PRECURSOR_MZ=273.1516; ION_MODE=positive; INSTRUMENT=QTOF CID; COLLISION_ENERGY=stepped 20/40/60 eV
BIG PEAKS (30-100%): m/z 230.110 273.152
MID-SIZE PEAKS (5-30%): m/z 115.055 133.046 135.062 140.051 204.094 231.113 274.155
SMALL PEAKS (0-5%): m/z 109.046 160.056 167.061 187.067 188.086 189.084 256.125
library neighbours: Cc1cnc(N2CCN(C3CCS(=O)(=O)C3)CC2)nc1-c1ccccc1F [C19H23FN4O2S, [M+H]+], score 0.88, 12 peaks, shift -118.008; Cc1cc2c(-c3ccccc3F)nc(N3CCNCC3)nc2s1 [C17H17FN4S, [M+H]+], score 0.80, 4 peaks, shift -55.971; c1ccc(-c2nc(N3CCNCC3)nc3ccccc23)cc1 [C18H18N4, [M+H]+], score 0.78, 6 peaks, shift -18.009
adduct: [M+H]+
neutral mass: 272.1437
formula: C15H17FN4
fragments: 256.125 C15H15FN3+, 230.110 C13H13FN3+, 204.094 C11H11FN3+, 187.067 C11H8FN2+, 109.046 C7H6F+
groups: secondary amine, benzene ring, piperazine, pyrimidine, aryl fluoride
smiles: Cc1cnc(N2CCNCC2)nc1-c1ccccc1F
name: 4-(2-fluorophenyl)-5-methyl-2-(piperazin-1-yl)pyrimidine
